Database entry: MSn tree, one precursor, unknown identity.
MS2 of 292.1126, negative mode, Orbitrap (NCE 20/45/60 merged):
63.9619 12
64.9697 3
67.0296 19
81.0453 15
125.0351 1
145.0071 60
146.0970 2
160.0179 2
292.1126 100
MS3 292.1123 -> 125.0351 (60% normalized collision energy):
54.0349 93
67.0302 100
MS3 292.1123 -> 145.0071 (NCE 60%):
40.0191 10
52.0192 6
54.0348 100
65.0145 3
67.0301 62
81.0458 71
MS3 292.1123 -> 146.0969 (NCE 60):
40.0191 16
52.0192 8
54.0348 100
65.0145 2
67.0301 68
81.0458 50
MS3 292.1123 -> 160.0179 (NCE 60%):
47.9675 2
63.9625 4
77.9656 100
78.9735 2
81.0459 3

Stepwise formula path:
C14H18N3O2S- -(C10H13N)-> C4H5N2O2S-
C14H18N3O2S- -(C4H6N2O2S)-> C10H12N-
C14H18N3O2S- -(C10H12)-> C4H6N3O2S-
- What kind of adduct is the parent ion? [M-H]-
- What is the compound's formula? C14H19N3O2S
- Structure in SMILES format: CC(NS(=O)(=O)c1cn(C)cn1)c1cc(C)cc(C)c1
- Known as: N-[1-(3,5-dimethylphenyl)ethyl]-1-methyl-1H-imidazole-4-sulfonamide
